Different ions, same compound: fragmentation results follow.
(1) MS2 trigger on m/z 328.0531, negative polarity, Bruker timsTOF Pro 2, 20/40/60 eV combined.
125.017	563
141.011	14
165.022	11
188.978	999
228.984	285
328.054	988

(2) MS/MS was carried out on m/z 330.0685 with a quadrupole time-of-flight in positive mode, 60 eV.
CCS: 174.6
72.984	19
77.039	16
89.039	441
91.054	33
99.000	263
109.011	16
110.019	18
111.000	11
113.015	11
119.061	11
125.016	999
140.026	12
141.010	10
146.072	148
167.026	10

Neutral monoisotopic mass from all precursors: 329.0604 from 328.0531 as [M-H]-; 329.0612 from 330.0685 as [M+H]+.
Q: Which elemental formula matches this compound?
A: C13H16ClN3O3S
Q: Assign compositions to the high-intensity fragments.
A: from the [M+H]+ precursor, 125.016 C7H6Cl+; 91.054 C7H7+; 89.039 C7H5+
Q: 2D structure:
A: Cc1cc(Cl)ccc1S(=O)(=O)Nc1noc(C(C)(C)C)n1
